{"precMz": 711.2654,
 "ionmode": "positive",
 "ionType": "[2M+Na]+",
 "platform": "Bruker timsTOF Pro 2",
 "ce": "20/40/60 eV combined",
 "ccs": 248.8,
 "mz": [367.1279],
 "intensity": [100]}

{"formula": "C19H16N6O", "fragments": "367.1279 C19H16N6NaO+"}
